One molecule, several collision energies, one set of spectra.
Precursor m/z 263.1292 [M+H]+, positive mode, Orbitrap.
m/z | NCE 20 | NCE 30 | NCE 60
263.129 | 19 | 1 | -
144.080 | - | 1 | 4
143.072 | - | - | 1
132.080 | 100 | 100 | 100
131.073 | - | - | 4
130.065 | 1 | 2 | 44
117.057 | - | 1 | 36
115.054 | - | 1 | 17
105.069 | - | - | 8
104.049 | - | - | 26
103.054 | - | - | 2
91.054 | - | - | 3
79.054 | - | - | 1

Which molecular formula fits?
C16H14N4
Translate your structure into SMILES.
N#Cc1cccc(N2CCC=C(c3ccncc3)C2)n1
